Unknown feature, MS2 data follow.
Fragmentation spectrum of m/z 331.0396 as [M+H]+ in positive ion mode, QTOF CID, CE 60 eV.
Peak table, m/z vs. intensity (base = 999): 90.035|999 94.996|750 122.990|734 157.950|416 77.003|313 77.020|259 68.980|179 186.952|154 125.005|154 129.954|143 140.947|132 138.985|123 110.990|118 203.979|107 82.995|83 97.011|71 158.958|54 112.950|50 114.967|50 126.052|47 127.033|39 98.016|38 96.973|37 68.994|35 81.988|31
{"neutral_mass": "330.0320", "precursor_ion": "C10H14F3N2O3S2+", "fragments": "186.952 C6H3O3S2+, 125.005 C6H5OS+, 122.990 C6H3OS+, 94.996 C5H3S+, 77.020 C3H3F2+", "formula": "C10H13F3N2O3S2", "rdbe": "4", "groups": "amide; sulfonamide; thiophene; trifluoromethyl", "smiles": "Cc1cc(S(N)(=O)=O)sc1C(=O)N(C)CCC(F)(F)F"}
